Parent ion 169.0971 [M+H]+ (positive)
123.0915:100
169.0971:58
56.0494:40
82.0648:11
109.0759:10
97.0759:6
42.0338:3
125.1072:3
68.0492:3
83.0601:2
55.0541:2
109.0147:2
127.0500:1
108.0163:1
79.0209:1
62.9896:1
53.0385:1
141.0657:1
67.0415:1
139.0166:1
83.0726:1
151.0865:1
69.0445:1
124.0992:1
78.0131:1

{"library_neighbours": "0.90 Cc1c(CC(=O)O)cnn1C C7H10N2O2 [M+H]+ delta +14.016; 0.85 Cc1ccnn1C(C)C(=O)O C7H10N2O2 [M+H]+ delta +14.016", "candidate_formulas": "C8H12N2O2 (-0.3 ppm)", "formula": "C8H12N2O2", "fragments": "123.0915 C7H11N2+, 109.0759 C6H9N2+, 97.0759 C5H9N2+", "smiles": "Cc1nn(C)c(C)c1CC(=O)O", "instrument": "Orbitrap ID-X, MSn scans merged into one pseudo-MS2", "collision_energy": "merged NCE 20/30/40/45/60"}
